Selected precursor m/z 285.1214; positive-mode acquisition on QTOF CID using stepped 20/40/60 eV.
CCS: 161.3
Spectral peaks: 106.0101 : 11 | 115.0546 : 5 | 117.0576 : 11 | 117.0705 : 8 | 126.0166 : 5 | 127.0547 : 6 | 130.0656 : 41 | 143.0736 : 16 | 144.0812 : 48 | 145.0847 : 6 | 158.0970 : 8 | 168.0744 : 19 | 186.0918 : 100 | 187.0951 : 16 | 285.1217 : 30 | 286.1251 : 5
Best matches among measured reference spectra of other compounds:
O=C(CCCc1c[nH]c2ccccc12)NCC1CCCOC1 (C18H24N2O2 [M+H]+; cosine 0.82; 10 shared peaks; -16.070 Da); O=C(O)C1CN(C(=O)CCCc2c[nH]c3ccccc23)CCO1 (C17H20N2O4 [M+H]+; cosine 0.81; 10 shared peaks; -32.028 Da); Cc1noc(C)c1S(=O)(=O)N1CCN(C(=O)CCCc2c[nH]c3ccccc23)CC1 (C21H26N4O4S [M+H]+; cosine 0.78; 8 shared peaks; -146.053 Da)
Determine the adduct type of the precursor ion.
[M+H]+
Which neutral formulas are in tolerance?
C9H13FN8O2 (-1.5 ppm), C14H15F3N2O (+1.7 ppm), C7H18FN6O3P (-7.3 ppm), C14H21ClN2S (+9.6 ppm); 31 CHNOPSFCl formulas within 10 ppm
Identify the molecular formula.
C14H15F3N2O
Which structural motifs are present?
amide; benzene ring; indole; trifluoromethyl
Please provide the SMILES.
FC(F)(F)CNC(=O)CCCc1c[nH]c2ccccc12
Identity:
4-(1H-indol-3-yl)-N-(2,2,2-trifluoroethyl)butanamide
